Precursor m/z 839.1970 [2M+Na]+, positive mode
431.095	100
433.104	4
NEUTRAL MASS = 408.1045
FORMULA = C18H15F3N4O4
INSTRUMENT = Bruker timsTOF Pro 2
COLLISION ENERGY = 20 eV
CCS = 277.6
